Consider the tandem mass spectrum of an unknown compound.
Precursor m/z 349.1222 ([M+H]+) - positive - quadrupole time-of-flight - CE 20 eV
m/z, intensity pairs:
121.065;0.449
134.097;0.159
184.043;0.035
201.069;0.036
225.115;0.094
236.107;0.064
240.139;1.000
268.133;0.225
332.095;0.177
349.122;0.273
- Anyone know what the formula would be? C17H20N2O4S
- Resolved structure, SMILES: COc1ccccc1CC(=O)Nc1cc(S(N)(=O)=O)cc(C)c1C
